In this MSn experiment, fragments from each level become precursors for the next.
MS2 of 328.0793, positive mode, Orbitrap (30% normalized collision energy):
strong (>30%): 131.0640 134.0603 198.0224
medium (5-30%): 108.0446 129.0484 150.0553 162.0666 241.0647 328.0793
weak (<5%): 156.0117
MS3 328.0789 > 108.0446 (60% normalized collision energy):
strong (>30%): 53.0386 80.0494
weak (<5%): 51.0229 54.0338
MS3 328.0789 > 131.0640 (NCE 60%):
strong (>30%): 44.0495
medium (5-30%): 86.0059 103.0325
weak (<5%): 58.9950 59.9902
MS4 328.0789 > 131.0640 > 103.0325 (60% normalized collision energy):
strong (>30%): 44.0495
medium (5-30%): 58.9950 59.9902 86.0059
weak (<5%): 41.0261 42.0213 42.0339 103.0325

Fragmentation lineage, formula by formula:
C13H18N3O3S2+ -(C8H7NO3S)-> C5H11N2S+ -(C2H4)-> C3H7N2S+
Adduct: [M+H]+
Formula: C13H17N3O3S2
Smiles: CCSC1=NCCN1S(=O)(=O)c1ccc(NC(C)=O)cc1
